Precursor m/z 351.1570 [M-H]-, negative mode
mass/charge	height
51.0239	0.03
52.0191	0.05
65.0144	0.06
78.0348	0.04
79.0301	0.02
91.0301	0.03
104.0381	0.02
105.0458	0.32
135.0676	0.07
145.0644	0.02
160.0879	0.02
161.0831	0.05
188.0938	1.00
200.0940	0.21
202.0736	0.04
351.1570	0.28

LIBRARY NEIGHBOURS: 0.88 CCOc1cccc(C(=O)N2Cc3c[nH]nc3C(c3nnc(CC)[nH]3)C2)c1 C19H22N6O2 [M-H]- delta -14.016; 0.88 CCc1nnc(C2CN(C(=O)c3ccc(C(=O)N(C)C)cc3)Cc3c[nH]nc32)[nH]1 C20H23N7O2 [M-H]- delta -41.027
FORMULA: C18H20N6O2
FRAGMENTS: 202.0736 C9H8N5O-; 200.0940 C10H10N5-; 188.0938 C9H10N5-; 161.0831 C8H9N4-; 135.0676 C6H7N4-; 105.0458 C6H5N2-; 65.0144 C3HN2-; 52.0191 C3H2N-
SMILES: [nH]1ncc2c1C(c1n[nH]c(CC)n1)CN(C(=O)c1ccc(OC)cc1)C2
INSTRUMENT: Orbitrap ID-X, MSn scans merged into one pseudo-MS2
COLLISION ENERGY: merged NCE 20/30/40/60
